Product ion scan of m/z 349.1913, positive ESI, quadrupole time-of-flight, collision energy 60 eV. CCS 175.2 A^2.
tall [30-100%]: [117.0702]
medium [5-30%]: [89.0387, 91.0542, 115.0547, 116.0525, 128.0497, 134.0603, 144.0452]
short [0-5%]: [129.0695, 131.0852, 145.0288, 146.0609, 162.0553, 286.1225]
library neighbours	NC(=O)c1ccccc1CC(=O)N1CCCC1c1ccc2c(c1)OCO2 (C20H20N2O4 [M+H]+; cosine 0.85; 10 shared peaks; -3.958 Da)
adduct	[M+H]+
neutral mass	348.1838
formula	C22H24N2O2
precursor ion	C22H25N2O2+
fragments	162.0553 C9H8NO2+, 144.0452 C9H6NO+, 134.0603 C8H8NO+, 128.0497 C9H6N+, 117.0702 C9H9+, 115.0547 C9H7+, 91.0542 C7H7+, 89.0387 C7H5+
diagnostic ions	91.0542 = benzyl/tropylium
groups	amide; lactam; benzene ring
smiles	CC1(CNC(=O)C2CNC(=O)c3ccccc32)CCCc2ccccc21
name	N-[(1-methyl-1,2,3,4-tetrahydronaphthalen-1-yl)methyl]-1-oxo-1,2,3,4-tetrahydroisoquinoline-4-carboxamide
